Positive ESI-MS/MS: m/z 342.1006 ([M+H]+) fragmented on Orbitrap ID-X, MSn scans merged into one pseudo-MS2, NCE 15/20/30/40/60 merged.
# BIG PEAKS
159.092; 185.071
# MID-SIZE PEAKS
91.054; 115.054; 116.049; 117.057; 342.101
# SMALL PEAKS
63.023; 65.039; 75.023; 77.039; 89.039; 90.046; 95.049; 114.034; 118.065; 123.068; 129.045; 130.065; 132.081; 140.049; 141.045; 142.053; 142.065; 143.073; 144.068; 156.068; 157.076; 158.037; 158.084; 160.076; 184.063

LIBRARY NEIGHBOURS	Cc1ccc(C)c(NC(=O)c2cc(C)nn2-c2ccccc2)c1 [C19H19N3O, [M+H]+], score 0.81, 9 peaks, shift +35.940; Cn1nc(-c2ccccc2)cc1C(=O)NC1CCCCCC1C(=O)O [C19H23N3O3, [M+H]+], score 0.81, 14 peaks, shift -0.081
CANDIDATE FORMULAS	C11H15F4N5OS (-0.1 ppm), C18H16ClN3O2 (+0.6 ppm), C8H14ClF2N9O2 (+1.8 ppm), C16H20FNO2S2 (+4.0 ppm); 39 CHNOPSFCl formulas within 5 ppm
FORMULA	C18H16ClN3O2
PRECURSOR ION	C18H17ClN3O2+
GROUPS	methoxy; urea; benzene ring; pyridine; aryl chloride
SMILES	COc1ccc(Cl)cc1NC(=O)Nc1cc(C)nc2ccccc12
